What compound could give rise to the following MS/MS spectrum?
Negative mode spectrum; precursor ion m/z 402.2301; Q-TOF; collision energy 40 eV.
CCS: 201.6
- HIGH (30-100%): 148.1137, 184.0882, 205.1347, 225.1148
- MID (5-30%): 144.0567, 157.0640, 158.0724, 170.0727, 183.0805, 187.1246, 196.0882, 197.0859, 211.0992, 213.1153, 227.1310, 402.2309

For [M-H]- the neutral molecule weighs 402.2301 + 1.0073 = 403.2374.
10 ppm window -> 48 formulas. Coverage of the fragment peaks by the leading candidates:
C24H29N5O +0.4 ppm, 99%
C16H33N7O3S +2.0 ppm, 86%
C21H30FN5O2 -2.4 ppm, 99%
C22H34N3O2P -3.7 ppm, 73%
C21H33N5OS -7.9 ppm, 99%
Parsimony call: C24H29N5O (+0.4 ppm, RDBE 13) beats C21H30FN5O2, which covers the fragments equally but needs more heteroatom kinds.
Candidate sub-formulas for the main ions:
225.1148 C13H13N4-, loss of C11H15NO
205.1347 C12H17N2O-, loss of C12H11N3
187.1246 C12H15N2-, loss of C12H13N3O
184.0882 C11H10N3-, loss of C13H18N2O
148.1137 C10H14N-, loss of C14H14N4O
Fragment-to-structure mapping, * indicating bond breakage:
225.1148 *CN1CCCC1c1nc(-c2ccccc2)n[nH]1
205.1347 *N(*)CC(=O)Nc1c(CC)cccc1CC
184.0882 *CCC(*)c1nc(-c2ccccc2)n[nH]1
148.1137 *Nc1c(CC)cccc1CC
With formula C24H29N5O, the structure that explains the spectrum is CCc1cccc(CC)c1NC(=O)CN1CCCC1c1nc(-c2ccccc2)n[nH]1.
